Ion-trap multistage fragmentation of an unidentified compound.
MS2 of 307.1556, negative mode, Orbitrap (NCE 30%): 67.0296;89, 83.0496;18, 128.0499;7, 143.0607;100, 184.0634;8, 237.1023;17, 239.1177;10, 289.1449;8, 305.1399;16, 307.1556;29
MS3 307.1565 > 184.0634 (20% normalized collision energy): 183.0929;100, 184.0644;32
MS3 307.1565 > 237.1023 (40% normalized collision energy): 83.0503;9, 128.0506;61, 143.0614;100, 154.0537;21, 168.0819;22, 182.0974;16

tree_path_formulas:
C18H19N4O- -(C7H11N2)-> C11H8N2O-
ADDUCT: [M-H]-
FORMULA: C18H20N4O
SMILES: OC1CC(Cn2cccn2)CC1Nc1ccnc2ccccc12
